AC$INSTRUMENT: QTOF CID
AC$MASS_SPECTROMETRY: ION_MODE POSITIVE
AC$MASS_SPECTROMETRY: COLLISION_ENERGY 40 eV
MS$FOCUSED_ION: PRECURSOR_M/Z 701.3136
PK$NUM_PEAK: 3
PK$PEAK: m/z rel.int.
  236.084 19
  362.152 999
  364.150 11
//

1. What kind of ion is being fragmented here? [2M+Na]+
2. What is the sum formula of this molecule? C16H25N3O3S
3. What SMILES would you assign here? CC(OCC1CC1)C(=O)N(CC1CN(C)CCO1)c1nccs1
